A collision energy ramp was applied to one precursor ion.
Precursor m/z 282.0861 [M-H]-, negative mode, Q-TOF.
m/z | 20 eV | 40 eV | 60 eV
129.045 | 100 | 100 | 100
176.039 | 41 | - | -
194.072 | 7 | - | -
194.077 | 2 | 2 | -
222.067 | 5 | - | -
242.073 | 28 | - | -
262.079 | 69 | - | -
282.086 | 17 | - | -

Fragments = 262.079 C13H10F2N3O-, 242.073 C13H9FN3O-, 129.045 C8H5N2-
Formula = C13H12F3N3O
Smiles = O=C(NCCCC(F)(F)F)c1ccnc2ccncc12
Name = N-(4,4,4-trifluorobutyl)-1,6-naphthyridine-4-carboxamide
